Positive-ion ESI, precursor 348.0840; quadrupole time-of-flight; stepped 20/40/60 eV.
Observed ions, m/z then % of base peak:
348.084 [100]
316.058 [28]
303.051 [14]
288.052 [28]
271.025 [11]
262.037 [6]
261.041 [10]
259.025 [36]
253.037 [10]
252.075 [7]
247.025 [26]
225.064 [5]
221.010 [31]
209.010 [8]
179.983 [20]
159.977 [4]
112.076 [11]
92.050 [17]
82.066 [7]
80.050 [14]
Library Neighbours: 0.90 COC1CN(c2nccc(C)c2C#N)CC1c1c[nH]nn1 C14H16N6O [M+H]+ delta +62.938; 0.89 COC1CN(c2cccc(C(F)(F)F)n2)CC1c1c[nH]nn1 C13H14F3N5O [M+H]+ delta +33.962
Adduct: [M+H]+
Formula: C13H13ClF3N5O
Neutral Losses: CH4O (methanol) to 316.058
Smiles: COC1CN(c2ncc(C(F)(F)F)cc2Cl)CC1c1c[nH]nn1
Name: 3-chloro-2-[(3S,4S)-3-methoxy-4-(1H-1,2,3-triazol-4-yl)pyrrolidin-1-yl]-5-(trifluoromethyl)pyridine
